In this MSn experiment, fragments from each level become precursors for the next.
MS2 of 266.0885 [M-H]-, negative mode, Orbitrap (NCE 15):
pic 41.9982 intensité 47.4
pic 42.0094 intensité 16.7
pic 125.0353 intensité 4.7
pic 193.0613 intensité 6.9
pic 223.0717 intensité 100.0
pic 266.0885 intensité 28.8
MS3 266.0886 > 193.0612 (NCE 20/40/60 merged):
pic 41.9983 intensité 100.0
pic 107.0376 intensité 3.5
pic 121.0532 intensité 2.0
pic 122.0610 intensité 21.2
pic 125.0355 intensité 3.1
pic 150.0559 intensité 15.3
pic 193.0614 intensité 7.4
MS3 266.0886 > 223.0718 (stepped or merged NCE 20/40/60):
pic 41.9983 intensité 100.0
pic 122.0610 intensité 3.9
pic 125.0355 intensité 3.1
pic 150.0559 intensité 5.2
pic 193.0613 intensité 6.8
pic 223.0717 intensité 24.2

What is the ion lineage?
C10H12N5O4- -(CH3N3O)-> C9H9N2O3-
C10H12N5O4- -(HN3)-> C10H11N2O4-
1. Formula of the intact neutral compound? C10H13N5O4
2. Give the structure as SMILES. Cc1cn(C2CC(N=[N+]=[N-])C(CO)O2)c(=O)[nH]c1=O
3. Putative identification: zidovudine [azt]
